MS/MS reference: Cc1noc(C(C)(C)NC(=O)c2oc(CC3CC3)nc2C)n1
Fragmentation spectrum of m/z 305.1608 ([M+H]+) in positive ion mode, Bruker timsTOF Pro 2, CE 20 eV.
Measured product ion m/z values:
{"ms2": [[136.0764, 4], [164.0712, 20], [181.0979, 4], [221.1289, 70], [305.1614, 100]]}
